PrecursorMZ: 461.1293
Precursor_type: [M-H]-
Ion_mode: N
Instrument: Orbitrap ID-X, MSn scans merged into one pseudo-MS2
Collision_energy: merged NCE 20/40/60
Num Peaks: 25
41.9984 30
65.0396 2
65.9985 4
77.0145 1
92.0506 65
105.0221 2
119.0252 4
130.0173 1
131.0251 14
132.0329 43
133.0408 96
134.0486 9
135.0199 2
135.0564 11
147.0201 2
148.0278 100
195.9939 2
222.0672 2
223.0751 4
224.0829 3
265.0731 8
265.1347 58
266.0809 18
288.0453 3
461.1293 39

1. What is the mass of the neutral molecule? 462.1362
2. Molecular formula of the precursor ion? C24H21N4O4S-
3. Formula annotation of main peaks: 265.1347 C17H17N2O-, 133.0408 C7H5N2O-, 92.0506 C6H6N-
4. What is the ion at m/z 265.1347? C17H17N2O-
5. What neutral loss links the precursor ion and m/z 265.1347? C7H4N2O3S
6. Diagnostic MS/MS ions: 41.9984 = cyanate
7. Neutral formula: C24H22N4O4S
8. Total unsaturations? 16
9. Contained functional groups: amide, aniline nitrogen, sulfonamide, benzene ring, imidazole
10. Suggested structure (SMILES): O=C(NCc1ccc2c(c1)CCC2)c1ccc(NS(=O)(=O)c2ccc3[nH]c(=O)[nH]c3c2)cc1
